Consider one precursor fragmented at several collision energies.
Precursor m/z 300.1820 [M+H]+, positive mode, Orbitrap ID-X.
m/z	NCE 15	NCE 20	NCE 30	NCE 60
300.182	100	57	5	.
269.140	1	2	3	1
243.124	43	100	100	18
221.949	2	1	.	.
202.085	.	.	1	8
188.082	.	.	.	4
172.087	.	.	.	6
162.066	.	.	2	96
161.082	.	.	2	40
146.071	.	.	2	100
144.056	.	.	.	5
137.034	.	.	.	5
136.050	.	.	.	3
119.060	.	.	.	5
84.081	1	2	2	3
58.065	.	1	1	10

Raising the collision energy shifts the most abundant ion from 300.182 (C16H22N5O+) to 146.071 (C8H8N3+).
1. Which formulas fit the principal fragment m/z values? 243.124 C13H15N4O+; 162.066 C8H8N3O+; 161.082 C8H9N4+; 146.071 C8H8N3+; 58.065 C3H8N+
2. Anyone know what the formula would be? C16H21N5O
3. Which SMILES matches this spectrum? CN1CCN(c2ccc(-c3noc(CC4CC4)n3)cn2)CC1
